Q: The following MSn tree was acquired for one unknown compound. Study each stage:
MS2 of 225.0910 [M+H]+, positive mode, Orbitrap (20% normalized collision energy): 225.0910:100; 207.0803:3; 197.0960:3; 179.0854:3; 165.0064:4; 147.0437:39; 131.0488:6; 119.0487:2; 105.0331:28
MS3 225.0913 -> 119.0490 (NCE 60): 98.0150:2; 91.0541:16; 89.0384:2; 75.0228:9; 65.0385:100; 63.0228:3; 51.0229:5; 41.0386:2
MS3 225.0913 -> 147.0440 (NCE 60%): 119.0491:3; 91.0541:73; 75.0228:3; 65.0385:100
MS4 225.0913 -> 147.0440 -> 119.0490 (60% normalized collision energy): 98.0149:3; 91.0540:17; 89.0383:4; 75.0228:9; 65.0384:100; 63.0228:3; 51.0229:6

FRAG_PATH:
C15H13O2+ -(C7H6O)-> C8H7O+
C15H13O2+ -(C6H6)-> C9H7O2+ -(CO)-> C8H7O+
State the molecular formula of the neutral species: C15H12O2. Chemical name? 4-Hydroxychalcone. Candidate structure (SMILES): O=C(C=Cc1ccc(O)cc1)c1ccccc1.
